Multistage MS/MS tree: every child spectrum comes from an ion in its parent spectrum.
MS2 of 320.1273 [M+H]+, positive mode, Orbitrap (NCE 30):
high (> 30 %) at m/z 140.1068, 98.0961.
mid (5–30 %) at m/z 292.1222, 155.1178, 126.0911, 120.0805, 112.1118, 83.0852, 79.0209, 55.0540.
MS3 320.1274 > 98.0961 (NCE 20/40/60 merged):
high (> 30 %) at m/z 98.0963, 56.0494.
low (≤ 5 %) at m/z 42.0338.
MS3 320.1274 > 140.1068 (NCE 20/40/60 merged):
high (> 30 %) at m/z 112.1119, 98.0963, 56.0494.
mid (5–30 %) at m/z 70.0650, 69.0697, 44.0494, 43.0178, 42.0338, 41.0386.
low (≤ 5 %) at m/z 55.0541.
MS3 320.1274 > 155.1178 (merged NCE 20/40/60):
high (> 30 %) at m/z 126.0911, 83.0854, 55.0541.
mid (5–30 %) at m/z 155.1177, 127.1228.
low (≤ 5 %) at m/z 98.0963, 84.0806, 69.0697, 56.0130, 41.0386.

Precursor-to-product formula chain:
C15H19ClN5O+ -(C9H7ClN4O)-> C6H12N+
C15H19ClN5O+ -(C7H5ClN4)-> C8H14NO+
FORMULA	C15H18ClN5O
SMILES	CC1CCN(C(=O)Cn2nnnc2-c2ccc(Cl)cc2)CC1
